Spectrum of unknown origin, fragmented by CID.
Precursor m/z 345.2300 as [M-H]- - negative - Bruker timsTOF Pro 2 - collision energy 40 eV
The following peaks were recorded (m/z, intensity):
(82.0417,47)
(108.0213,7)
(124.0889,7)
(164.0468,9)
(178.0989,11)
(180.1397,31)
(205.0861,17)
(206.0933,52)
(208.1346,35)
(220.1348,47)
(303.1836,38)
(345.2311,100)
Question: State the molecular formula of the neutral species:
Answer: C19H30N4O2
Question: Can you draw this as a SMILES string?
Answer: CC1CCCC(N2CC(C(=O)Nc3ccnn3C(C)C)CC2=O)C1C
